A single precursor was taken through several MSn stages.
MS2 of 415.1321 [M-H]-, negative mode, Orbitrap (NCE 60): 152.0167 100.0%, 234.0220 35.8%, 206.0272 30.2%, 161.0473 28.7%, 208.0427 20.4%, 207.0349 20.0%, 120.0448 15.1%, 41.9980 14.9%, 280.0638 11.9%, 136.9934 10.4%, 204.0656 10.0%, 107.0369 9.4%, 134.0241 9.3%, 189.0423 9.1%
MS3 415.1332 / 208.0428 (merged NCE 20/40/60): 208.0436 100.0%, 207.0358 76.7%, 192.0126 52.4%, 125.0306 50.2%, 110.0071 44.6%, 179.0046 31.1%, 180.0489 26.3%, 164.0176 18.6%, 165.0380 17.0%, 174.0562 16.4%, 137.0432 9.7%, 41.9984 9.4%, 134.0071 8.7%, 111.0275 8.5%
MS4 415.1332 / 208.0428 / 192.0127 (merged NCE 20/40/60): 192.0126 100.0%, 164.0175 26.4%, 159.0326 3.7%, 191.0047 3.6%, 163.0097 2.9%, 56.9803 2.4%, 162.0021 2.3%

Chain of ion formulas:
C21H23N2O5S-, minus C11H13NO3 gives C10H10NO2S-, minus CH4 gives C9H6NO2S-
formula: C21H24N2O5S
smiles: c1(CC)cc(C(=O)OCC)c(NC(=O)C2CC(=O)N(c3ccc(OC)cc3)C2)s1
